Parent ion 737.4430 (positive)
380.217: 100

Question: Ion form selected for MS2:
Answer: [2M+Na]+
Question: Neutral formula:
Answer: C18H27N7O
Question: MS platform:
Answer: Bruker timsTOF Pro 2
Question: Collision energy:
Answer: 20/40/60 eV combined
Question: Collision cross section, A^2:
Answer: 273.7
